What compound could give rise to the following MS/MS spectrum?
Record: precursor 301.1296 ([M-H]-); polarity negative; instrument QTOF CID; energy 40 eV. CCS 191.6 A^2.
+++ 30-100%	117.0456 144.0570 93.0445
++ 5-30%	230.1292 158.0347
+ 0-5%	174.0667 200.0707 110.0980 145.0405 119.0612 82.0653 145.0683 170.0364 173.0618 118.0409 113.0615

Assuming [M-H]-, what neutral mass results? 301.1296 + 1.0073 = 302.1369 Da.
Neutral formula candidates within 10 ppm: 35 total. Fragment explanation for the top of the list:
C9H19N8O2P +0.1 ppm, 99%
C15H18N4O3 -3.4 ppm, 99%
C13H17F3N4O +4.7 ppm, 96%
Rather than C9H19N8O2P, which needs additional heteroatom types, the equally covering C15H18N4O3 is selected (-3.4 ppm, RDBE 9).
Peak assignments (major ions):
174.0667 C9H8N3O-, loss of C6H9NO2
144.0570 C8H6N3-, loss of C7H11NO3
Annotation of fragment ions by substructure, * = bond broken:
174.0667 *C(=O)c1cnn(-c2cccnc2)c1
144.0570 *c1cnn(-c2cccnc2)c1
Solution: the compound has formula C15H18N4O3 and SMILES CCC(C)C(NC(=O)c1cnn(-c2cccnc2)c1)C(=O)O.
